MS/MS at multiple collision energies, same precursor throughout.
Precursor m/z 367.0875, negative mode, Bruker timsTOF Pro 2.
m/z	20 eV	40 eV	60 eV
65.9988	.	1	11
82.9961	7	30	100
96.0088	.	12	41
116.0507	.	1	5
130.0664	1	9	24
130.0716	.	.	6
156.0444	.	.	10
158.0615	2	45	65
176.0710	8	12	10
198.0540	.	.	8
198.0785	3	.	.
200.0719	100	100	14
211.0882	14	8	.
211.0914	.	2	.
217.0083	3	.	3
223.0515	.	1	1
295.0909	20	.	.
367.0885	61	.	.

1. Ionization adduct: [M-H]-
2. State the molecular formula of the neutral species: C18H16N4O3S
3. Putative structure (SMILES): O=C(O)C1Cc2ccccc2CN1C(=O)c1cn(Cc2cccs2)nn1
